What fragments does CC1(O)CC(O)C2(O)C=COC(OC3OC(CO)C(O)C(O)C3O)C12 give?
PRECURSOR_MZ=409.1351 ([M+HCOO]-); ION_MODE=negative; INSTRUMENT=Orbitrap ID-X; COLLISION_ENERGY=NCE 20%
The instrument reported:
363.1272[100]  201.0764[40]  183.0660[43]  179.0560[20]  165.0557[7]  161.0456[6]  157.0507[4]  143.0350[4]  119.0351[7]  113.0245[6]  101.0245[5]  89.0244[13]  71.0138[4]  59.0138[5]  44.9981[6]
